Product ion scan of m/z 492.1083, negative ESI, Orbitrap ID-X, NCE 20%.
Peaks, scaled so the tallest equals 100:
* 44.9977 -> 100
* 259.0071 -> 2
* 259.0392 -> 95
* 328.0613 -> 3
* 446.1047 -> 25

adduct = [M+HCOO]-
neutral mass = 447.1098
precursor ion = C24H19ClN5O5-
fragments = 446.1047 C23H17ClN5O3-, 259.0392 C12H8ClN4O-
neutral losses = CH2O2 (formic acid from the adduct) to 446.1047
formula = C23H18ClN5O3
rdbe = 17
groups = amide, benzene ring, furan, pyrazole, pyrimidine, aryl chloride
smiles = O=C(NCCn1ncc2c(=O)n(Cc3cccc(Cl)c3)cnc21)c1cc2ccccc2o1
